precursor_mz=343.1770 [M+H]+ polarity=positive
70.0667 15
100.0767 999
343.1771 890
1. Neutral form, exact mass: 342.1692
2. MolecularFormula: C18H22N4O3
3. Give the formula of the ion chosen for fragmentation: C18H23N4O3+
4. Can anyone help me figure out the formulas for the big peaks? 100.0767 C5H10NO+
5. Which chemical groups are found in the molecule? amide, tertiary amine, nitrile, benzene ring, piperazine, morpholine
6. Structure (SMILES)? N#Cc1ccc(C(=O)N2CCN(C(=O)CN3CCOCC3)CC2)cc1
7. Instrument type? Bruker timsTOF Pro 2
8. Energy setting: stepped 20/40/60 eV
9. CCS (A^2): 185.9
